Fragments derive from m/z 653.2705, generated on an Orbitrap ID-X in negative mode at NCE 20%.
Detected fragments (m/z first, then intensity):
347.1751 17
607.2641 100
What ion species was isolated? [M+HCOO]-
Determine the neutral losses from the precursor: CH2O2 (formic acid from the adduct) to 607.2641
Best-fit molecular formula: C33H40N2O9
Common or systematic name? reserpine
Which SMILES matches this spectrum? c1(C(=O)OC2CC3CN4CCc5c([nH]c6cc(OC)ccc56)C4CC3C(C(=O)OC)C2OC)cc(OC)c(OC)c(OC)c1
Family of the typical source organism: Apocynaceae
